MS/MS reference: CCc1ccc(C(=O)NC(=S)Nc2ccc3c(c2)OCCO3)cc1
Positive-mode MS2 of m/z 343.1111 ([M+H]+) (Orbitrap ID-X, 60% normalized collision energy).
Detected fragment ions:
**large** 133.0647 79.0539
**medium** 133.0757 107.0853 105.0696 150.0913 123.0802 44.0129 103.0540
**small** 152.0706 136.0517 194.0274
